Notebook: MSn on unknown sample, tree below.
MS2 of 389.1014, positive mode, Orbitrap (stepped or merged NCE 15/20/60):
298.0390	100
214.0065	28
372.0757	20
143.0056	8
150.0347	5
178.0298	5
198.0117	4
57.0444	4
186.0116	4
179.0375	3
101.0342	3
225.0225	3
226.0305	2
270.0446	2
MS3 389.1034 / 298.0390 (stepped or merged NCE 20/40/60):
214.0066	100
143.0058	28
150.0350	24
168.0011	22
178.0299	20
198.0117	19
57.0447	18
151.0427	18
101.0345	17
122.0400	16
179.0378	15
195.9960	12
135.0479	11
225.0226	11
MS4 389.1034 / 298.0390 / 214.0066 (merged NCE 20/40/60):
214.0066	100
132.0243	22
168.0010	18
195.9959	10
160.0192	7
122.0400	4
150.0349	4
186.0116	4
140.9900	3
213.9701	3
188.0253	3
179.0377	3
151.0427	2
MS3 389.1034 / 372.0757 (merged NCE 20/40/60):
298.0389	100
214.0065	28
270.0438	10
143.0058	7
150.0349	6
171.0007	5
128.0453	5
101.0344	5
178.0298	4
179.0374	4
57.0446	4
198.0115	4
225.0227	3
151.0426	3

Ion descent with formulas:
C15H19ClFN4O5+, minus C3H9NO2 gives C12H10ClFN3O3+
C15H19ClFN4O5+, minus H3N gives C15H16ClFN3O5+
Adduct: [M+NH4]+
Formula: C15H15ClFN3O5
Smiles: CCOC(=O)C(C)Oc1cc(-n2c(=O)cnn(C)c2=O)c(F)cc1Cl
